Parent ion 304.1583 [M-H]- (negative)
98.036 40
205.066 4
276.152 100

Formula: C15H20FN5O
Smiles: CC(C)(C)CC(NC(=O)Cn1cnnn1)c1ccc(F)cc1
Instrument: Bruker timsTOF Pro 2
Collision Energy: 20 eV
Ccs: 174.0
